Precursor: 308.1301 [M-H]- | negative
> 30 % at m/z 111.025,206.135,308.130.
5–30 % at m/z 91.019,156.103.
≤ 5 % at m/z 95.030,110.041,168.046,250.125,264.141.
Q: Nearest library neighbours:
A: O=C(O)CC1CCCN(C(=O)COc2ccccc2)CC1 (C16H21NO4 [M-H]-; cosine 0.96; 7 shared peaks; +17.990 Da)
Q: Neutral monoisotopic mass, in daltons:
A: 309.1376
Q: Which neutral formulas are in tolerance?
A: C16H20FNO4 (-0.8 ppm), C9H20FN7O2S (-3.1 ppm), C16H23NO3S (-8.0 ppm); 31 CHNOPSFCl formulas within 10 ppm
Q: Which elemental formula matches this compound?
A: C16H20FNO4
Q: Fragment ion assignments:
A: 206.135 C13H17FN-; 156.103 C8H14NO2-; 111.025 C6H4FO-; 91.019 C6H3O-
Q: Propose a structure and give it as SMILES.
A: c1c(F)cccc1OCC(=O)N1CCCC(CC(=O)O)CC1
Q: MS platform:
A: Bruker timsTOF Pro 2
Q: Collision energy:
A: stepped 20/40/60 eV
Q: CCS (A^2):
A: 182.6
